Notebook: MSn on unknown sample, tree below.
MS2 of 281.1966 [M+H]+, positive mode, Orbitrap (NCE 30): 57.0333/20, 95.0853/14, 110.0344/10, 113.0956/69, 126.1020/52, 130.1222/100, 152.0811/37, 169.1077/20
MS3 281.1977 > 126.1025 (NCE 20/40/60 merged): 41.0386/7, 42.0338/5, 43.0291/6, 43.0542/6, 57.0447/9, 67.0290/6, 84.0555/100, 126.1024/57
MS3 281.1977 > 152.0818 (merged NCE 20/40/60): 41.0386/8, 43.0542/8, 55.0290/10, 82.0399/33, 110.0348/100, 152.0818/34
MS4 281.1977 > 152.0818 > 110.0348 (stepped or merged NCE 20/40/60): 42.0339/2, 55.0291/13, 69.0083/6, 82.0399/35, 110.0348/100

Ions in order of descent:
C14H25N4O2+ -(C8H13NO2)-> C6H12N3+
C14H25N4O2+ -(C7H15NO)-> C7H10N3O+ -(C3H6)-> C4H4N3O+
FORMULA	C14H24N4O2
SMILES	CC(NC(=O)Nc1ccn(C(C)C)n1)C1CCCCO1
